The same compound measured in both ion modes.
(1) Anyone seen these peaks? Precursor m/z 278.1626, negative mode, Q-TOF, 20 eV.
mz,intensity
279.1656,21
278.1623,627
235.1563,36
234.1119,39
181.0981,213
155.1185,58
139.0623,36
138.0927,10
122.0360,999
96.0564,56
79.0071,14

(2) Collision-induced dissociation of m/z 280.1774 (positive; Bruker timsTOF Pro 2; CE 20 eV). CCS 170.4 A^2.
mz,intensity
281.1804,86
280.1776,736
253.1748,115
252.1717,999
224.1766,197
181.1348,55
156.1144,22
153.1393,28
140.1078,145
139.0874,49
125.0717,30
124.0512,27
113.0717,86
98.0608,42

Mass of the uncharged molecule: 279.1699 from 278.1626 as [M-H]-, 279.1701 from 280.1774 as [M+H]+.
{"formula": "C13H21N5O2", "fragments": "from the [M-H]- precursor, 234.1119 C11H14N4O2-; 181.0981 C9H13N2O2-; 155.1185 C8H15N2O-; 122.0360 C5H4N3O-; 96.0564 C4H6N3-", "smiles": "CC(C)CC1C(=O)NCCN1C(=O)Cc1cnnn1C"}
